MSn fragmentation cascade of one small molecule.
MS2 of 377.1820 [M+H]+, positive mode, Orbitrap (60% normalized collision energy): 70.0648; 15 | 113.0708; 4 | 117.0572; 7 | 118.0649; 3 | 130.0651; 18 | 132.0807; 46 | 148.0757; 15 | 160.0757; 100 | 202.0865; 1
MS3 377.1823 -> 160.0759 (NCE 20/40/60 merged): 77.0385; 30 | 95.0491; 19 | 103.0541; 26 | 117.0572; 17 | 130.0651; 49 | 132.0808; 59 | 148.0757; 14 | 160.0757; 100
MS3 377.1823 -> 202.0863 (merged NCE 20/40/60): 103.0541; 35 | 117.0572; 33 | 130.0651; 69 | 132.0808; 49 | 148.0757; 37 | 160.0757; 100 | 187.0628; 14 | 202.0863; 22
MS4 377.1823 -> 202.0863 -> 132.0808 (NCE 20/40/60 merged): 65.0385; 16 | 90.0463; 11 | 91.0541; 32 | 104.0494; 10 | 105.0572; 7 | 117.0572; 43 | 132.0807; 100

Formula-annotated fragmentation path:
C18H25N4O5+ -(C8H15N3O4)-> C10H10NO+
C18H25N4O5+ -(C6H13N3O3)-> C12H12NO2+ -(C3H2O2)-> C9H10N+
formula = C18H24N4O5
smiles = COc1cccc2ccn(CCC(=O)NC(CCCNC(N)=O)C(=O)O)c12
